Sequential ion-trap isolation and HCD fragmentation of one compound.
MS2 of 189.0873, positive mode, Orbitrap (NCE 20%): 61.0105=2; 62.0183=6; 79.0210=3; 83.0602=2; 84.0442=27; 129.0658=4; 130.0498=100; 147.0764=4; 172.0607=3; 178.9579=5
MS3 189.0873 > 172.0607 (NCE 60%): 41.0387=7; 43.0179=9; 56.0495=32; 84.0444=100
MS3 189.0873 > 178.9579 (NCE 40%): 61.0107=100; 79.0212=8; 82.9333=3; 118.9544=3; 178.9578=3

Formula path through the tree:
C7H13N2O4+ -(H3N)-> C7H10NO4+
- How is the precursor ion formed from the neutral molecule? [M+H]+
- What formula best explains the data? C7H12N2O4
- Structural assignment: CC(=O)NC(CCC(N)=O)C(=O)O
- Library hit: N-Acetyl-L-glutamine
- Reported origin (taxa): Caenorhabditis elegans
